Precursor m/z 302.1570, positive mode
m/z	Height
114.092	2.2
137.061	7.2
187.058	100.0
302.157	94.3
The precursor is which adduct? [M+H]+. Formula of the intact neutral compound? C15H21F2NO3. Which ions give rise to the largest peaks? 187.058 C9H9F2O2+. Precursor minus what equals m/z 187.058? C6H13NO. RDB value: 5. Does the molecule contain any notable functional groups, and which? alcohol, methoxy, tertiary amine, benzene ring, piperidine. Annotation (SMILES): COc1cc(CN2CCC(CO)CC2)ccc1OC(F)F. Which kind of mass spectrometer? Bruker timsTOF Pro 2. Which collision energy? 20 eV. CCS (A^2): 170.2.
